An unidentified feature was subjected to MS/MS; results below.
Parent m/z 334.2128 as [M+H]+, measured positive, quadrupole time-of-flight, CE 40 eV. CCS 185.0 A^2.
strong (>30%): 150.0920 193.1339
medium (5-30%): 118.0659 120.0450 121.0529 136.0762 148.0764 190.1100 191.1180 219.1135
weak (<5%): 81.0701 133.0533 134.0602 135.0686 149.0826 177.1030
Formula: C18H27N3O3
Smiles: COc1ccccc1N1CCN(C(=O)NC2CCOC2(C)C)CC1
